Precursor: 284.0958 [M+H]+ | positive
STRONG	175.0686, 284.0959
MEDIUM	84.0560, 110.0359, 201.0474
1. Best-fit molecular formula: C11H11F2N5O2
2. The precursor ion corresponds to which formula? C11H12F2N5O2+
3. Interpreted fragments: 201.0474 C8H7F2N2O2+; 175.0686 C7H9F2N2O+; 84.0560 C3H6N3+
4. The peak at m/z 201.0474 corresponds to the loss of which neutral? C3H5N3
5. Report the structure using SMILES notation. O=C(Nc1cn[nH]c1)Nc1cccc(OCC(F)F)n1
6. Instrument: Bruker timsTOF Pro 2
7. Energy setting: 20 eV
8. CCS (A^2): 162.3
